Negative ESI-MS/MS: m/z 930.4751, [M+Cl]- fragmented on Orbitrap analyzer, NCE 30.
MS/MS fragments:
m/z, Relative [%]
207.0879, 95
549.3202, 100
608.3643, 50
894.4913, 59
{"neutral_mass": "895.5068", "formula": "C47H65N11O7", "rdbe": "21", "name": "PMX-53", "smiles": "CC(=O)NC(Cc1ccccc1)C(=O)NC1CCCNC(=O)C(CCCN=C(N)N)NC(=O)C(Cc2c[nH]c3ccccc23)NC(=O)C(CC2CCCCC2)NC(=O)C2CCCN2C1=O"}
